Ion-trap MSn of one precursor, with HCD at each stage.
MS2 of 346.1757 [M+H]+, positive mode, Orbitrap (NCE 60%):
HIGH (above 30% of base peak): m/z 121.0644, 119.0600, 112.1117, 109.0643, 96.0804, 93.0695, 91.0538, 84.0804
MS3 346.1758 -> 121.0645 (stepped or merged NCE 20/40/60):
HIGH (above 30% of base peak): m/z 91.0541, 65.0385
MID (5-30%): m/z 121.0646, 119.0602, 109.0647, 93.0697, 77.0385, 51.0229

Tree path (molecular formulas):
C18H24N3O4+ -(C10H15N3O3)-> C8H9O+
1. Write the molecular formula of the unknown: C18H23N3O4
2. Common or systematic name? 1-{3-[(3-METHYL-1,2,4-OXADIAZOL-5-YL)METHOXY]PIPERIDIN-1-YL}-2-(3-METHYLPHENOXY)ETHAN-1-ONE
3. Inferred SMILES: Cc1cccc(OCC(=O)N2CCCC(OCc3nc(C)no3)C2)c1
